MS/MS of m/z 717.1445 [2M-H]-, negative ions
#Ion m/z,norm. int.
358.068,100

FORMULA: C14H13ClF3N5O
INSTRUMENT: Bruker timsTOF Pro 2
COLLISION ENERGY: 40 eV
CCS: 281.6
